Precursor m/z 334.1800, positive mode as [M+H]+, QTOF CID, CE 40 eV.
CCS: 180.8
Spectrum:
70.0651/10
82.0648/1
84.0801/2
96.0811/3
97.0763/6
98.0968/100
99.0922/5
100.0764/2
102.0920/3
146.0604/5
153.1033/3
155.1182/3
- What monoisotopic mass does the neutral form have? 333.1720
- What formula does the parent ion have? C17H25ClN5+
- Which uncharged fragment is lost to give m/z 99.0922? C12H14ClN3
- Predicted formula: C17H24ClN5
- Substructures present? tertiary amine, aniline nitrogen, nitrile, pyridine, piperidine, piperazine, aryl chloride
- Report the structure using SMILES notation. C1(N2CCN(c3ncc(Cl)c(C)c3C#N)CC2)CCCN(C)C1
